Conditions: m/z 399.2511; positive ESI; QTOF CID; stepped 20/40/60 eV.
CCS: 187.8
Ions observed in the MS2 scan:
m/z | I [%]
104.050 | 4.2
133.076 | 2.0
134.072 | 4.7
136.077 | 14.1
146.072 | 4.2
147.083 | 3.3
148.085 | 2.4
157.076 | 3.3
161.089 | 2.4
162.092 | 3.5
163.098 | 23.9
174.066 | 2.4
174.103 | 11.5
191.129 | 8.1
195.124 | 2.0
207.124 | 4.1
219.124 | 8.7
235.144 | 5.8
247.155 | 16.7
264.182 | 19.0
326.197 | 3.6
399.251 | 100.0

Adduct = [M+H]+
Formula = C21H30N6O2
Groups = amide, methoxy, secondary amine, pyridine, pyrrolidine, pyrimidine
Smiles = COc1cc(C(C)NC2CCN(c3nc(C(=O)N(C)C)nc(C)c3C)C2)ccn1
